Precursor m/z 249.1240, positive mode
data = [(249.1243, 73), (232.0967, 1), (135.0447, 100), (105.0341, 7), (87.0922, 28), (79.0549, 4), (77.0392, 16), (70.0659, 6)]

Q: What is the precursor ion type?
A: [M+H]+
Q: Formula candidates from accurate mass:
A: C13H16N2O3 (+2.5 ppm), C11H13FN6 (-7.5 ppm), C13H16F4 (-8.4 ppm); 11 CHNOPSFCl formulas within 10 ppm
Q: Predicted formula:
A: C13H16N2O3
Q: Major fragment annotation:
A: 135.0447 C8H7O2+; 87.0922 C4H11N2+; 77.0392 C6H5+
Q: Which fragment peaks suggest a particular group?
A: 135.0447 = methylenedioxybenzyl or methoxybenzoyl, 77.0392 = phenyl, 70.0659 = pyrrolinium (proline/pyrrolidine immonium)
Q: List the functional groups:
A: amide; primary amine; benzene ring; pyrrolidine
Q: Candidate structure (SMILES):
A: NC1CCN(C(=O)Cc2ccc3c(c2)OCO3)C1
Q: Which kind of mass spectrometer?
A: Bruker timsTOF Pro 2
Q: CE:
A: stepped 20/40/60 eV
Q: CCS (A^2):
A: 155.3
